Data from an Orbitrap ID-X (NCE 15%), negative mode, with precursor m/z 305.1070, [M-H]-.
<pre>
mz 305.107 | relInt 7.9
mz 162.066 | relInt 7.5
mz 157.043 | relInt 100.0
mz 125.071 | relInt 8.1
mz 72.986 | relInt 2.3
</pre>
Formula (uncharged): C14H18N4O2S
SMILES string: Cc1cc(C)n(NC(=S)NC(=O)CC(C)C)c(=O)c1C#N
